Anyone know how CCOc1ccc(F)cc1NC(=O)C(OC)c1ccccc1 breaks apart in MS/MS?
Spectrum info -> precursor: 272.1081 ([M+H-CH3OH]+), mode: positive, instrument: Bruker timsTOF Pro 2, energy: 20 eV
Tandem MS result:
**<5%** 138.0358	154.0663	198.0721	215.0738	244.0775
**5-30%** 91.0543	166.0302	216.0827
**>30%** 194.0619	244.1140	272.1088
